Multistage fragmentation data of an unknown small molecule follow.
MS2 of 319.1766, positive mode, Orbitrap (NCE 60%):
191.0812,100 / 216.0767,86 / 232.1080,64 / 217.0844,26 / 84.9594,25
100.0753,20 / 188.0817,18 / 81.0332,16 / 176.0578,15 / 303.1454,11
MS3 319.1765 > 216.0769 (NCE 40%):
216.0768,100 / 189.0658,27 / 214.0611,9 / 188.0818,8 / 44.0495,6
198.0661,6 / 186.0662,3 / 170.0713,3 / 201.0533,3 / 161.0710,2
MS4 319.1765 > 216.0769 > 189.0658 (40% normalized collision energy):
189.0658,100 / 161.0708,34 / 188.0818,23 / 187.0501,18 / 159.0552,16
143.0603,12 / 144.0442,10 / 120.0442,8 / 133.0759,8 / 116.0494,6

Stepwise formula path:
C16H23N4O3+ -(C5H13NO)-> C11H10N3O2+ -(CHN)-> C10H9N2O2+
- Give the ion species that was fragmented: [M+H]+
- Deduce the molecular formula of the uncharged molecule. C16H22N4O3
- Proposed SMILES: COc1cc2ncnc(N3CCN(CCO)CC3)c2cc1OC
